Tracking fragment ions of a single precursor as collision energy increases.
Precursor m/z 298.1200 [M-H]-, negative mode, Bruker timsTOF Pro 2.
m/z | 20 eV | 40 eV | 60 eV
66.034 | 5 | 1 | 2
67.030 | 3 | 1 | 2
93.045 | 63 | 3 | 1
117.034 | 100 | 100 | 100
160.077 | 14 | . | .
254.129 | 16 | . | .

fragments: 254.129 C15H16N3O-, 160.077 C10H10NO-, 117.034 C8H5O-, 93.045 C5H5N2-
formula: C16H17N3O3
smiles: c12ccccc1c(CN(C)CCn1cccn1)c(C(=O)O)o2
